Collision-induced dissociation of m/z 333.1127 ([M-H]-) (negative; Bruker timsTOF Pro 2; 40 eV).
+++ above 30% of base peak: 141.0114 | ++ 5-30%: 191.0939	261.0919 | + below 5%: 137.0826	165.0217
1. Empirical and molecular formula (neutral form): C16H19ClN4O2
2. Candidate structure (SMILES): Cc1ccc(Cl)c(OC(C)C(=O)Nc2nnc3n2CCCC3)c1
3. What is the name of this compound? 2-(2-chloro-5-methylphenoxy)-N-{5H,6H,7H,8H-[1,2,4]triazolo[4,3-a]pyridin-3-yl}propanamide
